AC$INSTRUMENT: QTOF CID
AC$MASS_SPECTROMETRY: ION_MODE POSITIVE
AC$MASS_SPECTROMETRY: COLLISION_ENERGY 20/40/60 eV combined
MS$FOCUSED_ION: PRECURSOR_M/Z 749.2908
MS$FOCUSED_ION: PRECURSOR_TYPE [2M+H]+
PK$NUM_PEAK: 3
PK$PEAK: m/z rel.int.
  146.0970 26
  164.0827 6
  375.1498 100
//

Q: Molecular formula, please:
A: C18H22N4O3S
Q: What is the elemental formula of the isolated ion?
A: C36H45N8O6S2+
Q: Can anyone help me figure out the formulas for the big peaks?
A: 164.0827 C8H10N3O+, 146.0970 C10H12N+
Q: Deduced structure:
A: CN1CCCc2ccc(S(=O)(=O)N3CCc4c(ncn(C)c4=O)C3)cc21
Q: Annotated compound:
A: 3-methyl-7-[(1-methyl-1,2,3,4-tetrahydroquinolin-7-yl)sulfonyl]-3H,4H,5H,6H,7H,8H-pyrido[3,4-d]pyrimidin-4-one
